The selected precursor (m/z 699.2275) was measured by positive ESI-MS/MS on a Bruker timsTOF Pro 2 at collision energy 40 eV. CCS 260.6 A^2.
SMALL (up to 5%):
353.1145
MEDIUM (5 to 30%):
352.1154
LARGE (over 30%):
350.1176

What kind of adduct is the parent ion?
[2M+H]+
Give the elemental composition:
C16H19N3O4S
